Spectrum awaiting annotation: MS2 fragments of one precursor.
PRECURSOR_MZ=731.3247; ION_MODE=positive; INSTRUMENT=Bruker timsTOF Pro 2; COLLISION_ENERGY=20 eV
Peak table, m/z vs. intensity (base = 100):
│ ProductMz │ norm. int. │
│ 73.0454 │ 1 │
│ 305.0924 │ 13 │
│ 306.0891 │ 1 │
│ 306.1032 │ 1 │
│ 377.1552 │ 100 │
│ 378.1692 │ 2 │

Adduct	[2M+Na]+
Formula	C17H21F3N4O
Smiles	CCN(CCN(C)CC(F)(F)F)C(=O)c1ccccc1-n1cccn1
